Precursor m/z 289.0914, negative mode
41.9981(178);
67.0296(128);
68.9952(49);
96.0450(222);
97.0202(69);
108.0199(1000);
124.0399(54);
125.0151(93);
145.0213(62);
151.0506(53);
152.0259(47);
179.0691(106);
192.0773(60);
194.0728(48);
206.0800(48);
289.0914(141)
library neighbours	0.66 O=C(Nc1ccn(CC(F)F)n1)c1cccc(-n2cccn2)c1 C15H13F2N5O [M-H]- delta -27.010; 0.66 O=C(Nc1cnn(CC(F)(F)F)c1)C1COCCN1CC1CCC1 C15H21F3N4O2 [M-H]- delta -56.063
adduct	[M-H]-
candidate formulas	C11H13F3N4O2 (-1.3 ppm), C16H18O3S (+3.5 ppm), C14H20F2S2 (+4.2 ppm); 17 CHNOPSFCl formulas within 5 ppm
formula	C11H13F3N4O2
groups	amide, lactam, pyrazole, trifluoromethyl
smiles	O=C1CCCC(C(=O)Nc2cnn(CC(F)(F)F)c2)N1
instrument	Orbitrap ID-X
collision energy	NCE 45
